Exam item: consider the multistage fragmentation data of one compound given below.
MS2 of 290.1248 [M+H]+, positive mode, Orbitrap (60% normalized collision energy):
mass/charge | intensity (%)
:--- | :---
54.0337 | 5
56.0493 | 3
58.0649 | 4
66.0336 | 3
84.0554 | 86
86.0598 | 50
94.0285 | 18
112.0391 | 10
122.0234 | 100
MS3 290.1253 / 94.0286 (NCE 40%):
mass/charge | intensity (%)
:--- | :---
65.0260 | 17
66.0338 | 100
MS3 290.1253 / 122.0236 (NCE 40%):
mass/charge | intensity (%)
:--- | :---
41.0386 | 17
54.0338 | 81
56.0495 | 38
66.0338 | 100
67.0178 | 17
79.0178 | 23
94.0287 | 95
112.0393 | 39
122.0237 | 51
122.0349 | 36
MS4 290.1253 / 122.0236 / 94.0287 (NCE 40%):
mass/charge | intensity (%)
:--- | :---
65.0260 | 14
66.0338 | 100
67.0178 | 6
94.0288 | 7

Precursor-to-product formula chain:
C13H16N5O3+, minus C8H12N4O2 gives C5H4NO+
C13H16N5O3+, minus C7H12N4O gives C6H4NO2+, minus CO gives C5H4NO+
Question: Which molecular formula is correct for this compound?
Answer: C13H15N5O3
Question: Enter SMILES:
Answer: Cn1ncnc1C1COCCN1C(=O)c1ccc(=O)[nH]c1
